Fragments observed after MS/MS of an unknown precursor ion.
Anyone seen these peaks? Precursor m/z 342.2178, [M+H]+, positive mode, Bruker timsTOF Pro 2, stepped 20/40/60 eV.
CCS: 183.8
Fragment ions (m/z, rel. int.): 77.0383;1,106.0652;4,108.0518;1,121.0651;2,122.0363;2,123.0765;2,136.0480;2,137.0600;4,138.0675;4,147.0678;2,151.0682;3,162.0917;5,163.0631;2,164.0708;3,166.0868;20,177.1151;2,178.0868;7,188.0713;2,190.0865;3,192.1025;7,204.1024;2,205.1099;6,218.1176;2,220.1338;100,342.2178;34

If [M+H]+ is correct, the neutral compound is 342.2178 - 1.0073 = 341.2105 Da.
Within 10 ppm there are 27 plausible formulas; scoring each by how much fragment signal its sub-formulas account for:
C20H27N3O2 +0.6 ppm, 96%
C17H28FN3O3 -2.8 ppm, 92%
C18H32NO3P -4.3 ppm, 91%
C17H31N3O2S -9.3 ppm, 91%
Fragments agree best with C20H27N3O2, which has 9 rings plus double bonds and a +0.6 ppm error.
Working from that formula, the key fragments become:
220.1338 C13H18NO2+, loss of C7H10N2
205.1099 C12H15NO2+, loss of C8H13N2
192.1025 C11H14NO2+, loss of C9H14N2
178.0868 C10H12NO2+, loss of C10H16N2
166.0868 C9H12NO2+, loss of C11H16N2
162.0917 C10H12NO+, loss of C10H16N2O
137.0600 C8H9O2+, loss of C12H19N3
In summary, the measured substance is COc1cc(OC)cc(N2CCC(NC(C)c3ccccn3)CC2)c1, of composition C20H27N3O2.
